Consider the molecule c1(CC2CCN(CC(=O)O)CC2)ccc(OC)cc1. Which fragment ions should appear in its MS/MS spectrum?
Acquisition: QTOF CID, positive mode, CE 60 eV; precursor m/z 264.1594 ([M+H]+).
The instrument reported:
121.066 100 C8H9O+
91.055 31 C7H7+
77.040 18 C6H5+
78.047 16 C6H6+
131.050 9 C9H7O+
115.055 8 C9H7+
145.065 7 C10H9O+
117.070 7 C9H9+
